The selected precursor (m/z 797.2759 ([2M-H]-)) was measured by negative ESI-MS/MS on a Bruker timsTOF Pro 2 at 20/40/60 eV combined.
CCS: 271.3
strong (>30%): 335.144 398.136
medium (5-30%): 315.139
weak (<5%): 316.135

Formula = C21H22FN3O2S
Rdbe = 12
